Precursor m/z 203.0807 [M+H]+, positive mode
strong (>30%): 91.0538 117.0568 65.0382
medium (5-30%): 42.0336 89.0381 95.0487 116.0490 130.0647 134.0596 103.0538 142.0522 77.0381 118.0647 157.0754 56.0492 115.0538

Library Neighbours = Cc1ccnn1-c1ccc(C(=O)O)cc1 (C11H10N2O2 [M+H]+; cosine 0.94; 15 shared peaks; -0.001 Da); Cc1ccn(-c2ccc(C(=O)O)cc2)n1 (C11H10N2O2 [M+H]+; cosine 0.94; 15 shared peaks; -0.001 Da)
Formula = C11H10N2O2
Fragments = 142.0522 C9H6N2+; 95.0487 C6H7O+; 89.0381 C7H5+
Diagnostic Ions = 77.0381 = phenyl
Smiles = Cc1ccn(-c2cccc(C(=O)O)c2)n1
Instrument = Orbitrap ID-X
Collision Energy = 60% (normalized)
